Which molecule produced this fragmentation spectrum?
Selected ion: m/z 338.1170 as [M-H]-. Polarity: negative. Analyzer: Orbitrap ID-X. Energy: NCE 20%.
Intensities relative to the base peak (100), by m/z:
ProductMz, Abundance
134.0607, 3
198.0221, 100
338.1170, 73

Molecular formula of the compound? C15H21N3O4S
Report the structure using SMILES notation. CC(=O)Nc1ccc(S(=O)(=O)NNC(=O)C2CCCCC2)cc1
